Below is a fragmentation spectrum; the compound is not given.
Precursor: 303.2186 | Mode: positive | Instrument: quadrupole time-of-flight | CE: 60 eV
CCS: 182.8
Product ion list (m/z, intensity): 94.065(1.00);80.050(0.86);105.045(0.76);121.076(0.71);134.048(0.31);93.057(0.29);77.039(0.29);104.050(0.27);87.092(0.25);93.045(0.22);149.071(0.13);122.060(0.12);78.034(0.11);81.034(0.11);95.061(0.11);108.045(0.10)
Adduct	[M+H]+
Neutral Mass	302.2107
Formula	C17H26N4O
Smiles	c1c(C2CC2C(=O)N2CCN(C3CCCC3)CC2)cnn1C
